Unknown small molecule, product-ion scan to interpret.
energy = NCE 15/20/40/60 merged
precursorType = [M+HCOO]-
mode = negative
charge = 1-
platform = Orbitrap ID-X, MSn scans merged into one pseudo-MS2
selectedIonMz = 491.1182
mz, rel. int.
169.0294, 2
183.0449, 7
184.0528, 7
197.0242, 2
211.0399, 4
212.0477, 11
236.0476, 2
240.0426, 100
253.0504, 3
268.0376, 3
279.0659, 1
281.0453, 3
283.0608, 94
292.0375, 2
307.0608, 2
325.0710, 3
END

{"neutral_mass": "446.1213", "precursor_ion": "C23H23O12-", "fragments": "325.0710 C18H13O6-; 283.0608 C16H11O5-; 240.0426 C14H8O4-", "formula": "C22H22O10", "rdbe": "12", "class": "Benzenoids / Anthracenes", "np_class": "Polyketides / Polycyclic aromatic polyketides", "groups": "ketone, phenol, alcohol, methoxy, glycoside, benzene ring", "name": "Rheochrysin", "smiles": "Cc1cc(O)c2c(c1)C(=O)c1cc(OC)cc(OC3OC(CO)C(O)C(O)C3O)c1C2=O", "reported_from": "Fallopia multiflora, Dermocybe canaria, among others"}
